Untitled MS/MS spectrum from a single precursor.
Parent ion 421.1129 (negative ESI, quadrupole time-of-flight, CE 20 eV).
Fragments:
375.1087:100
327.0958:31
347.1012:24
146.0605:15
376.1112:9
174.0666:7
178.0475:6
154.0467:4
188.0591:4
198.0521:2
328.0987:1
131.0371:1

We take [M+HCOO]-, so the intact neutral weighs 421.1129 - 44.9982 = 376.1147 Da.
Accurate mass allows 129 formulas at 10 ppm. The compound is C18H15F3N4O2 (0.0 ppm, 12 rings plus double bonds).
Observed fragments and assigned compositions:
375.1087 C18H14F3N4O2-, loss of formic acid from the adduct (CH2O2)
174.0666 C9H8N3O-, loss of C10H8F3NO3
154.0467 C8H6F2N-, loss of C11H10FN3O4
Q: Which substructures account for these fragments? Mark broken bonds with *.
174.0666 *c1cn(-c2cccc(OC)c2)nn1
Verdict: N-[2,2-difluoro-2-(3-fluorophenyl)ethyl]-1-(3-methoxyphenyl)-1H-1,2,3-triazole-4-carboxamide, formula C18H15F3N4O2, SMILES COc1cccc(-n2cc(C(=O)NCC(F)(F)c3cccc(F)c3)nn2)c1.
